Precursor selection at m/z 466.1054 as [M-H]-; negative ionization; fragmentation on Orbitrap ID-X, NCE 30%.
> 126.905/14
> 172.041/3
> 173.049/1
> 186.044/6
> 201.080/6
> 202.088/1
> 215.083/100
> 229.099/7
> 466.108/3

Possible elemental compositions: C21H20F3N3O4S (0.0 ppm), C15H28ClFNO10P (+0.7 ppm), C26H17N3O6 (+2.0 ppm), C16H31Cl2NO8S (-4.4 ppm); 172 CHNOPSFCl formulas within 5 ppm
Q: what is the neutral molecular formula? C21H20F3N3O4S
Fragment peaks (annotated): 229.099 C13H13N2O2-, 215.083 C12H11N2O2-, 186.044 C10H6N2O2-
Moieties: sulfonamide, benzene ring, trifluoromethyl
Connectivity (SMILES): CCOc1ccc(-c2ccc(=O)n(CCNS(=O)(=O)c3ccccc3C(F)(F)F)n2)cc1
